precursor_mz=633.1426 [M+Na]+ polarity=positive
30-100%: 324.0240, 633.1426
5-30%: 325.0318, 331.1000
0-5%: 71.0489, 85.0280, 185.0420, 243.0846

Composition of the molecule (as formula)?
C27H30O16
Can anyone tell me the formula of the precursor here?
C27H30NaO16+
Which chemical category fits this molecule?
Flavonoids / Flavonoid glycosides
From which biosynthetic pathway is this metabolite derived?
Shikimates and Phenylpropanoids / Flavonoids / Flavonols
Structural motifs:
phenol, alcohol, glycoside, benzene ring
What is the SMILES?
CC1OC(OCC2OC(Oc3c(-c4ccc(O)c(O)c4)oc4cc(O)cc(O)c4c3=O)C(O)C(O)C2O)C(O)C(O)C1O
Instrument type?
Orbitrap ID-X, MSn scans merged into one pseudo-MS2
Which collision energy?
stepped or merged NCE 20/40/45/60
